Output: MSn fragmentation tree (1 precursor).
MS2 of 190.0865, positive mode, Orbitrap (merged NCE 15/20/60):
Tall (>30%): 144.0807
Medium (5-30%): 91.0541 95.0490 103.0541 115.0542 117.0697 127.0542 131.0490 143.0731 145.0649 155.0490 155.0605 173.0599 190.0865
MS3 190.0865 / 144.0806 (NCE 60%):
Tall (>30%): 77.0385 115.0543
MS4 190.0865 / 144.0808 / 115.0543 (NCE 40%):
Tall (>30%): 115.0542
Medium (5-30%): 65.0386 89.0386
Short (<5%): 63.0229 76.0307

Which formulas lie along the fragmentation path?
C11H12NO2+, minus CH2O2 gives C10H10N+, minus CH3N gives C9H7+
- Which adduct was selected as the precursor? [M+H]+
- So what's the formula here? C11H11NO2
- Inferred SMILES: C#Cc1ccc(CC(N)C(=O)O)cc1
